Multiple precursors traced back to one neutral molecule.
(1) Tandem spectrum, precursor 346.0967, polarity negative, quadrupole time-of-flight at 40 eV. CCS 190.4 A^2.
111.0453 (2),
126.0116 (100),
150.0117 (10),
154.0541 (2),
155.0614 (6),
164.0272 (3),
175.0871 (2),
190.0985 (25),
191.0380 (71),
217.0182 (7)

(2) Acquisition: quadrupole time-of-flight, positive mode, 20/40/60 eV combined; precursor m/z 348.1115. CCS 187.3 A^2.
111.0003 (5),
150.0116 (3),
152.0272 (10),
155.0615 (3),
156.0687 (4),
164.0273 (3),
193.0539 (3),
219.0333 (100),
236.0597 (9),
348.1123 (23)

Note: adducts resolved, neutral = 347.1040 from 346.0967 as [M-H]-, 347.1042 from 348.1115 as [M+H]+.
Which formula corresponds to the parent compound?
C17H18ClN3O3
Can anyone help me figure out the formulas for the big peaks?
from the [M+H]+ precursor, 236.0597 C11H11ClN3O+, 219.0333 C11H8ClN2O+, 193.0539 C10H10ClN2+, 156.0687 C10H8N2+, 111.0003 C6H4Cl+
Enter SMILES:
Cc1c(C(=O)NC(C)(C(=O)O)C2CC2)cnn1-c1cccc(Cl)c1
Give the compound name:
2-{[1-(3-chlorophenyl)-5-methyl-1H-pyrazol-4-yl]formamido}-2-cyclopropylpropanoic acid
